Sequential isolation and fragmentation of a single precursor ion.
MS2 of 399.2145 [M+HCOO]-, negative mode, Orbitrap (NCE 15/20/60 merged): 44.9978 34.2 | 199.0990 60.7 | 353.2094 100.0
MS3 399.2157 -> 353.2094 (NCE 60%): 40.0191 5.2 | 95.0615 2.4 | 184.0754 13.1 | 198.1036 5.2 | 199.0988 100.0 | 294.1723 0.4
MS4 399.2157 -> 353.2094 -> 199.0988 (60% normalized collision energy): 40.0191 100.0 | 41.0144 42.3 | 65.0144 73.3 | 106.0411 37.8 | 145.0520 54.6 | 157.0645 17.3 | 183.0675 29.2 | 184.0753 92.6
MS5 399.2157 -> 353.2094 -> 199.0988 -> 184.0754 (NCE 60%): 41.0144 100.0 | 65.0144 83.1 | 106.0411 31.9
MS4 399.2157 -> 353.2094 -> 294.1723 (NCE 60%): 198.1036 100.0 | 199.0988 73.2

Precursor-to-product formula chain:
C20H27N6O3- -(CH2O2)-> C19H25N6O- -(C8H14N2O)-> C11H11N4- -(CH3)-> C10H8N4-
C20H27N6O3- -(CH2O2)-> C19H25N6O- -(C2H5NO)-> C17H20N5-
Formula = C19H26N6O
Smiles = N1(CC(=O)NC)CCC(Nc2cc(CC)nc(-c3ccncc3)n2)CC1
